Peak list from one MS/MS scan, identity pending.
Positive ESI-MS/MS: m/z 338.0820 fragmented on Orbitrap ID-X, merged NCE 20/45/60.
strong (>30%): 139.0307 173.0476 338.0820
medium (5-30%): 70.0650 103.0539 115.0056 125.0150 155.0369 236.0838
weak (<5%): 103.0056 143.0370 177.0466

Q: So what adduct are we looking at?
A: [M+H]+
Q: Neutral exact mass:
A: 337.0749
Q: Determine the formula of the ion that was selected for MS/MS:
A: C16H18Cl2N3O+
Q: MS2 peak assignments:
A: 236.0838 C13H15ClNO+, 155.0369 C7H8ClN2+, 139.0307 C8H8Cl+, 125.0150 C7H6Cl+, 115.0056 C4H4ClN2+, 103.0539 C8H7+, 103.0056 C3H4ClN2+, 70.0650 C4H8N+
Q: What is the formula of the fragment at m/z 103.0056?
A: C3H4ClN2+
Q: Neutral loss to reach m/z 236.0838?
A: C3H3ClN2
Q: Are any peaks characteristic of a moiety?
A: 125.0150 = chlorobenzyl
Q: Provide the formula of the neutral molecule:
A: C16H17Cl2N3O
Q: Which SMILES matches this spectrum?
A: O=C(CCc1cccc(Cl)c1)N1CC(Cn2cc(Cl)cn2)C1
